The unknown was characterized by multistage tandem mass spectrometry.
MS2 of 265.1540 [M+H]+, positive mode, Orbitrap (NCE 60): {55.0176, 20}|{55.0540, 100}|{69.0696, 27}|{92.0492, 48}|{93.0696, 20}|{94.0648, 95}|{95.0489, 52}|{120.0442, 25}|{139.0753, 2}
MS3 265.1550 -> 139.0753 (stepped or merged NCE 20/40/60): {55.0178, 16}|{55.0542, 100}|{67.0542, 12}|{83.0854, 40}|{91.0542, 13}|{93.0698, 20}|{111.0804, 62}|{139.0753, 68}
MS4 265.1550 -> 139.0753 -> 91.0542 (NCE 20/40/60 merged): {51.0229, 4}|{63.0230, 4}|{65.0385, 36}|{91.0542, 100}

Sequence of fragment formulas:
C14H21N2O3+ -(C6H10N2O)-> C8H11O2+ -(CH4O2)-> C7H7+
Formula	C14H20N2O3
Class	Benzenoids > Benzene and substituted derivatives
Name	Vorinostat
Smiles	C(CCCCC(=O)Nc1ccccc1)CC(=O)NO
